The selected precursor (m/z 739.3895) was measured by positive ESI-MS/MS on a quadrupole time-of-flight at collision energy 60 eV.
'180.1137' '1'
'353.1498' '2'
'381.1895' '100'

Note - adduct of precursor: [2M+Na]+
Write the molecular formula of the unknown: C19H26N4O3
Any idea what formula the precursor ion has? C38H52N8NaO6+
Major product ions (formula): 381.1895 C19H26N4NaO3+
Structure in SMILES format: CCOc1ncccc1CNC(=O)c1nn(CC)c2c1CC(C)OC2C
